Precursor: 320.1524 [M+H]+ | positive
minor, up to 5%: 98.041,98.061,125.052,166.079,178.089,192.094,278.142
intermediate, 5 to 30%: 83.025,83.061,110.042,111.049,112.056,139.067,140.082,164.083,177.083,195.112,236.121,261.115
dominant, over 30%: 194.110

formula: C15H18FN5O2
fragments: 261.115 C13H14FN4O+, 236.121 C12H15FN3O+, 194.110 C10H13FN3+, 177.083 C10H10FN2+, 139.067 C7H8FN2+, 112.056 C6H7FN+, 111.049 C6H6FN+, 110.042 C6H5FN+
rdbe: 9
smiles: CC(=O)NC1(c2nc(C)no2)CCN(Cc2ccncc2F)C1
name: N-{1-[(3-fluoropyridin-4-yl)methyl]-3-(3-methyl-1,2,4-oxadiazol-5-yl)pyrrolidin-3-yl}acetamide
instrument: Bruker timsTOF Pro 2
collision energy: 40 eV
ccs: 173.2
